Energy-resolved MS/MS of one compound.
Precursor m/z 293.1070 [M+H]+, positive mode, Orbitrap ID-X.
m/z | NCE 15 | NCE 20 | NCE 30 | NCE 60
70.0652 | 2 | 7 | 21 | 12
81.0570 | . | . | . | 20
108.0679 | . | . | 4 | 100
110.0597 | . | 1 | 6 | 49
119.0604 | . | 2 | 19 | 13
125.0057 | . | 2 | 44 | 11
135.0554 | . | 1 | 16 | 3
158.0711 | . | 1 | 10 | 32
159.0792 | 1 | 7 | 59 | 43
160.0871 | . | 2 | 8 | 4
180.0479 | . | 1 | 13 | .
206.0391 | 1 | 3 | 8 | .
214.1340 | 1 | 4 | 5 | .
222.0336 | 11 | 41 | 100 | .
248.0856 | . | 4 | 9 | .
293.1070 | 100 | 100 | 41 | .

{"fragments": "222.0336 C9H8N3O2S+; 159.0792 C9H9N3+; 158.0711 C9H8N3+; 70.0652 C4H8N+", "formula": "C13H16N4O2S", "smiles": "Cc1ccnc(-n2cc(S(=O)(=O)NC3(C)CC3)cn2)c1"}
